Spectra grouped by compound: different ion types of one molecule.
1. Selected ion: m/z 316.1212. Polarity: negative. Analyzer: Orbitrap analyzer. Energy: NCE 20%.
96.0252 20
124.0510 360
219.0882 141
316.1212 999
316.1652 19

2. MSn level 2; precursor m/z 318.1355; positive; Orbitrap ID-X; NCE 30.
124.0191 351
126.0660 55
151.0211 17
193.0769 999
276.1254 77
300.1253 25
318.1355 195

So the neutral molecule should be 317.1285 from 316.1212 as [M-H]-, 317.1282 from 318.1355 as [M+H]+.
{"formula": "C15H16FN5O2", "fragments": "from the [M+H]+ precursor, 276.1254 C13H15FN5O+; 193.0769 C10H10FN2O+; 126.0660 C5H8N3O+; 124.0191 C6H3FNO+", "smiles": "CC(=O)Nc1cnn(C2CCN(C(=O)c3ccncc3F)C2)c1"}
